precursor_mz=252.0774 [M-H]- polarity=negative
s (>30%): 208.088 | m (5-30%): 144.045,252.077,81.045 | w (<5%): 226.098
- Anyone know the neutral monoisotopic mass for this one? 253.0851
- Composition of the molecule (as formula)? C14H11N3O2
- What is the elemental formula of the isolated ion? C14H10N3O2-
- Assign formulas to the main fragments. 208.088 C13H10N3-; 144.045 C9H6NO-; 81.045 C4H5N2-
- Observed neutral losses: CO2 (carbon dioxide) to 208.088
- Which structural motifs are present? carboxylic acid, benzene ring, pyridine, imidazole
- Canonical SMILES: Cc1nccn1-c1cc(C(=O)O)c2ccccc2n1
- Which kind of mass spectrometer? Orbitrap ID-X
- Energy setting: 15% (normalized)
